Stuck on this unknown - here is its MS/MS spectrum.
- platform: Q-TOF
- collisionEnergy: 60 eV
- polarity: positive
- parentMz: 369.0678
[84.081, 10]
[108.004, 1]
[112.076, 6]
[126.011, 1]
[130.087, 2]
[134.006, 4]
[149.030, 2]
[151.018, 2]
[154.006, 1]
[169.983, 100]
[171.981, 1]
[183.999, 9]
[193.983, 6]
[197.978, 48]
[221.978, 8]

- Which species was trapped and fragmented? [M+H]+
- What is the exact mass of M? 368.0598
- Best-matching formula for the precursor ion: C16H18ClN2O4S+
- Identify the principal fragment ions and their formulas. 197.978 C8H5ClNOS+; 169.983 C7H5ClNS+; 84.081 C5H10N+
- Annotation, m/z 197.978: C8H5ClNOS+
- How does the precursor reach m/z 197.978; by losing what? C8H13NO3
- What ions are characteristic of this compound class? 84.081 = tetrahydropyridinium (piperidine type)
- What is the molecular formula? C16H17ClN2O4S
- Rings/DBs: 9
- Substructures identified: carboxylic acid, amide, lactam, thioether, benzene ring, piperidine, aryl chloride
- Inferred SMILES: O=C(O)C1CCCN(C(=O)CC2Sc3ccc(Cl)cc3NC2=O)C1
